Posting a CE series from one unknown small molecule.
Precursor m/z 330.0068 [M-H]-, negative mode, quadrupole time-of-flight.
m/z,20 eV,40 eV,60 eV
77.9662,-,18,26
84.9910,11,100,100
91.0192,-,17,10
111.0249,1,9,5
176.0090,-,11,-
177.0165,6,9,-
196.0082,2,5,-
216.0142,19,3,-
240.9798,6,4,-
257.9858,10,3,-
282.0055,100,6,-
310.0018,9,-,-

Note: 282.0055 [C9H7F3NO4S-] is the top peak at low CE, replaced by 84.9910 [CF3O-] once the energy is high.
{"fragments": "282.0055 C9H7F3NO4S-, 216.0142 C8H7FNO3S-, 91.0192 C6H3O-, 84.9910 CF3O-, 77.9662 NO2S-", "formula": "C10H9F4NO5S", "name": "2-[2-fluoro-6-(trifluoromethoxy)benzenesulfonamido]propanoic acid", "smiles": "CC(NS(=O)(=O)c1c(F)cccc1OC(F)(F)F)C(=O)O"}
